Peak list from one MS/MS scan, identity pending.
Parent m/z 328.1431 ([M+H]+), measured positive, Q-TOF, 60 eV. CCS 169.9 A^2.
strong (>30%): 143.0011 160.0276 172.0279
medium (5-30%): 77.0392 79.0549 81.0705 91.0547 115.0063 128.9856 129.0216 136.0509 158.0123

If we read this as [M+H]+, the neutral should be 328.1431 - 1.0073 = 327.1358 Da.
42 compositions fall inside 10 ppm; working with C15H22ClN3O3 (+2.6 ppm; RDBE 6).
Reading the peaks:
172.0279 C6H7ClN3O+, loss of C9H16O2
160.0276 C5H7ClN3O+, loss of C10H16O2
143.0011 C5H4ClN2O+, loss of C10H19NO2
79.0549 C6H7+, loss of C9H16ClN3O3
77.0392 C6H5+, loss of C9H18ClN3O3
Compound: COc1ncc(Cl)c(N2CCCC2C2COCCC2(C)O)n1; Formula: C15H22ClN3O3
